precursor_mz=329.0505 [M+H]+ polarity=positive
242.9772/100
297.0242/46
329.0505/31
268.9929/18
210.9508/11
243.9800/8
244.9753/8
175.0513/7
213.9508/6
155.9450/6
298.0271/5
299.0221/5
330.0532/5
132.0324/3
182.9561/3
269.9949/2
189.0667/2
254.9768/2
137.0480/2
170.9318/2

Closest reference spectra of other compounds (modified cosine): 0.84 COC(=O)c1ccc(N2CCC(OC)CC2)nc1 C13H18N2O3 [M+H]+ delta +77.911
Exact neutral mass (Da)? 328.0423
Empirical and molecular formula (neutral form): C13H17BrN2O3
Assign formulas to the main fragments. 297.0242 C12H14BrN2O2+; 268.9929 C10H10BrN2O2+; 242.9772 C8H8BrN2O2+; 210.9508 C7H4BrN2O+; 175.0513 C9H7N2O2+
Characteristic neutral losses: CH4O (methanol) to 297.0242
In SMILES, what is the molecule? COC(=O)c1ccnc(N2CCC(OC)CC2)c1Br
Instrument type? Bruker timsTOF Pro 2
Energy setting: 20/40/60 eV combined
Collision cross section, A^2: 160.9
